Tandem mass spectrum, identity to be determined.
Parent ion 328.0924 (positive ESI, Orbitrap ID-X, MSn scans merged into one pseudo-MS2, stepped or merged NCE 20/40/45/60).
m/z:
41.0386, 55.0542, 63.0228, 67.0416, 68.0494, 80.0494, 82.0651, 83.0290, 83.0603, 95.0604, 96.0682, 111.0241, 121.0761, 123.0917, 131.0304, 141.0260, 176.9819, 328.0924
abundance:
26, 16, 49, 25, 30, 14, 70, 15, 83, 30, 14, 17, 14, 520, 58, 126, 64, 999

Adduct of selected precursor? [M+H]+
Which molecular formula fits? C14H15F2N3O2S
Compound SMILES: Cc1nccn1CC1CN(S(=O)(=O)c2cc(F)cc(F)c2)C1
